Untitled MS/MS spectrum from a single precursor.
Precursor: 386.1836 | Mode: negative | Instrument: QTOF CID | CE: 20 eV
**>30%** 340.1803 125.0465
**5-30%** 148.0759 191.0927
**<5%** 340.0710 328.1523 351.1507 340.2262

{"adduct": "[M+HCOO]-", "neutral_mass": "341.1852", "neutral_losses": "CH2O2 (formic acid from the adduct) to 340.1803", "formula": "C18H23N5O2", "smiles": "c1(C(=O)N2CCC(n3cnc(C(N)=O)c3N)CC2)c(C)cccc1C"}
